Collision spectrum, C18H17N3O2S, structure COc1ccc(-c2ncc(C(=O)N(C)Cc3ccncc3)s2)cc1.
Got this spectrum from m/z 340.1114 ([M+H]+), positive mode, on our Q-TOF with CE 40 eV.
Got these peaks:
[80.0496 17];
[93.0574 5];
[94.0654 6];
[107.0608 6];
[121.0765 100];
[133.0527 3];
[173.0716 2];
[174.0790 5];
[190.0329 44];
[192.0311 2];
[192.0487 12];
[207.0593 2];
[218.0275 11];
[340.1113 3]
